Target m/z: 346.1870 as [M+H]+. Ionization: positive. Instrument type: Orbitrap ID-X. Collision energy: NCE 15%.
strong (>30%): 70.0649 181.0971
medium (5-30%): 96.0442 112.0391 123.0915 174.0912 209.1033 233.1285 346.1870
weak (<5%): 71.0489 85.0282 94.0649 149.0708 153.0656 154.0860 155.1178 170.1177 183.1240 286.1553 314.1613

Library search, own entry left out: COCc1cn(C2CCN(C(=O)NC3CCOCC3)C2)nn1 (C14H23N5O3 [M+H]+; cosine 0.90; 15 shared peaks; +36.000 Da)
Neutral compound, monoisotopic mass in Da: 345.1801
Which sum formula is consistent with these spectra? C17H23N5O3
Suggested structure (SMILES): CCOc1ccccc1NC(=O)N1CCC(n2cc(COC)nn2)C1
